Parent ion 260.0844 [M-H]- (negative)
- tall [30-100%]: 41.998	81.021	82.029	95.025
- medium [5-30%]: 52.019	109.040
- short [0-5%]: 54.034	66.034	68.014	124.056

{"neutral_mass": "261.0914", "formula": "C13H12FN3O2", "fragments": "124.056 C7H7FN-, 109.040 C5H5N2O-, 95.025 C4H3N2O-, 41.998 CNO-", "smiles": "Cc1cc(NC(=O)Cn2cccnc2=O)ccc1F", "instrument": "Orbitrap ID-X", "collision_energy": "60% (normalized)"}
